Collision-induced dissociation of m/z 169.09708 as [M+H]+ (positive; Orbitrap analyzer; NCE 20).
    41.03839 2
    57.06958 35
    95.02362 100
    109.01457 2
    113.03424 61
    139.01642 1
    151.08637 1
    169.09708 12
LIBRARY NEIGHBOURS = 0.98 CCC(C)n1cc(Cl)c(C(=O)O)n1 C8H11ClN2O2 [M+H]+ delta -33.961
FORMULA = C8H12N2O2
SMILES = CC(C)Cn1nccc1C(=O)O
NAME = 1-ISOBUTYL-1H-PYRAZOLE-5-CARBOXYLIC ACID
